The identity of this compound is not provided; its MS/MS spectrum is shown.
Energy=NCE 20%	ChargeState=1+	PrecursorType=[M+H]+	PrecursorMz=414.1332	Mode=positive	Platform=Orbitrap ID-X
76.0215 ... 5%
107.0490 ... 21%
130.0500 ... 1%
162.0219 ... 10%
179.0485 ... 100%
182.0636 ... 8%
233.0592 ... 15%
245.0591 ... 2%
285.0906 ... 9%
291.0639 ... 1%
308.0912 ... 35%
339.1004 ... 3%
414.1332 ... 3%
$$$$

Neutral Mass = 413.1257
Formula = C17H23N3O7S
Groups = carboxylic acid, amide, phenol, primary amine, thioether, benzene ring
Smiles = NC(CCC(=O)NC(CSCc1ccc(O)cc1)C(=O)NCC(=O)O)C(=O)O
Name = S-(4-Hydroxybenzyl)glutathione
